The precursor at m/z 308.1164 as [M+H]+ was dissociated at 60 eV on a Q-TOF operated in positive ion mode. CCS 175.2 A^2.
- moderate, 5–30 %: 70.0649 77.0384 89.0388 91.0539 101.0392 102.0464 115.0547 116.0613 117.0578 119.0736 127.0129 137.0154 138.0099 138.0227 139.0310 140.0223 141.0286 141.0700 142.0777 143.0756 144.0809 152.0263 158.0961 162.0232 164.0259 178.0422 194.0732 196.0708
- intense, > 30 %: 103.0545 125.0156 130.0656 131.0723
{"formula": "C15H18ClN3O2", "smiles": "n1nc(CN2CC(c3cccc(Cl)c3)OCC2C)oc1C"}
